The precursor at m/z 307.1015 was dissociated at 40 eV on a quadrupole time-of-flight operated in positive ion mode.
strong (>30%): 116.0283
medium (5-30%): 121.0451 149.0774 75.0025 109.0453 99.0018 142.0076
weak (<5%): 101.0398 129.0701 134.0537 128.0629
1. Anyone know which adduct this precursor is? [M+H]+
2. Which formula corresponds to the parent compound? C14H15FN4OS
3. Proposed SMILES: C1CCC1(NC(=O)Nc1nnc(C)s1)c1ccc(F)cc1
